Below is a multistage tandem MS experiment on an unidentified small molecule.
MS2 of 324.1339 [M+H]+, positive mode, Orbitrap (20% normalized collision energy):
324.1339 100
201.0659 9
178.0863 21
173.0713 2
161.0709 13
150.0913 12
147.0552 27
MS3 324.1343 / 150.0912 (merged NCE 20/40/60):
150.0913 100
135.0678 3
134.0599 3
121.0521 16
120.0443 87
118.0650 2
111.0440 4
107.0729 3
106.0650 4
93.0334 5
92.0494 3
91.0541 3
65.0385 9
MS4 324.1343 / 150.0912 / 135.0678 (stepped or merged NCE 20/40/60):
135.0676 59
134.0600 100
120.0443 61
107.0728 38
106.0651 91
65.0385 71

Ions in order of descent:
C18H18N3O3+, minus C9H6N2O2 gives C9H12NO+, minus CH3 gives C8H9NO+
Which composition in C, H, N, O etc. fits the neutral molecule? C18H17N3O3. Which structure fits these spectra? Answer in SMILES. COc1ccccc1NC(=O)C(C)n1cnc2ccccc2c1=O.
